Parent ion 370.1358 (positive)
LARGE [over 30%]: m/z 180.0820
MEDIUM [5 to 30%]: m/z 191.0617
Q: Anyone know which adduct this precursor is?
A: [M+H]+
Q: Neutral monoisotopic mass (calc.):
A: 369.1289
Q: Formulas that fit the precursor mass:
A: C10H15F4N9O2 (+0.1 ppm), C20H17F2N3O2 (-1.0 ppm), C13H22F3N5S2 (+4.5 ppm); 48 CHNOPSFCl formulas within 5 ppm
Q: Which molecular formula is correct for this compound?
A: C20H17F2N3O2
Q: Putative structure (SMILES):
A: c1(-c2ccc(OCCNC(=O)Cc3ccc(F)cc3)nn2)ccc(F)cc1
Q: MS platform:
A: Orbitrap ID-X
Q: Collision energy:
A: 20% (normalized)
